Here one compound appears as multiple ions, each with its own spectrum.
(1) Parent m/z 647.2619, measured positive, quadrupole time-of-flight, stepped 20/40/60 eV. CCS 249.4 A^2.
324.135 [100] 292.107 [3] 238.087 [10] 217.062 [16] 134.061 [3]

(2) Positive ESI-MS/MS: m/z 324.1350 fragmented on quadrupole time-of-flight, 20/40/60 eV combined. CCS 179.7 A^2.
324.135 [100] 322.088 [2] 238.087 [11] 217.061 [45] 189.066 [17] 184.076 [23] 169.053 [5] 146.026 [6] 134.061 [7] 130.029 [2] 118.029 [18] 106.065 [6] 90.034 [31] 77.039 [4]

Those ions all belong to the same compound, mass 323.1273 from 647.2619 as [2M+H]+, 323.1277 from 324.1350 as [M+H]+.
- Chemical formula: C18H17N3O3
- Peak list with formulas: from the [2M+H]+ precursor, 324.135 C18H18N3O3+, 292.107 C17H14N3O2+, 217.062 C11H9N2O3+, 134.061 C8H8NO+
- Output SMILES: COCc1nnc(-c2cccc(C(=O)N(C)c3ccccc3)c2)o1
